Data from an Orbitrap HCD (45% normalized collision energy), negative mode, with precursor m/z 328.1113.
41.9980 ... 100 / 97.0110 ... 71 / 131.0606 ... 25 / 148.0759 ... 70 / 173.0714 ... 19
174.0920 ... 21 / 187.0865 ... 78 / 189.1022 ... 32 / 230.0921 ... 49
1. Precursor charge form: [M-H]-
2. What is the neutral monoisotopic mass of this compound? 329.1198
3. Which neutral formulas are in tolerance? C11H22Cl2FN5O (+0.1 ppm), C10H22ClFN5O2P (+0.6 ppm), C15H21FNO4P (-2.0 ppm), C17H19N3O2S (-3.7 ppm), C15H13F2N7 (-4.5 ppm); 27 CHNOPSFCl formulas within 5 ppm
4. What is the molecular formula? C17H19N3O2S
5. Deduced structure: CCC(=O)Nc1ccc(C(C)=NNC(=O)c2ccc(C)s2)cc1
